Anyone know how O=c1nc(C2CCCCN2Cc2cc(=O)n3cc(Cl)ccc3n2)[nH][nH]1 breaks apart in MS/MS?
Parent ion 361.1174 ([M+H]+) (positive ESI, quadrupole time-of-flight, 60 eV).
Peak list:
medium: m/z 120.081 111.995 82.066
large: m/z 193.017 165.022 139.006
Ion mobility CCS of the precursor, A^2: 184.0
